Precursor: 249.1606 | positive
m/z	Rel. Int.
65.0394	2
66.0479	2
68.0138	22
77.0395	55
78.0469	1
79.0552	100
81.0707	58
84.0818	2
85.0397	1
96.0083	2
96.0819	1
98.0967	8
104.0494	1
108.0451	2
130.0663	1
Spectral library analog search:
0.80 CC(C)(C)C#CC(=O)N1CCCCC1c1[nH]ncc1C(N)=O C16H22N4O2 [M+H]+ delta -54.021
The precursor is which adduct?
[M+H]+
Which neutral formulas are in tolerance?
C7H20N8S (+0.6 ppm), C11H21FN2O3 (-1.2 ppm), C14H20N2O2 (+3.4 ppm); 7 CHNOPSFCl formulas within 10 ppm
Empirical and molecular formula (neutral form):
C14H20N2O2
Deduce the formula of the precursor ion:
C14H21N2O2+
Propose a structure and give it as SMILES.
CC(C)(C)c1nocc1C(=O)N1C2CCC1CC2
Instrument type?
Bruker timsTOF Pro 2
Energy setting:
60 eV
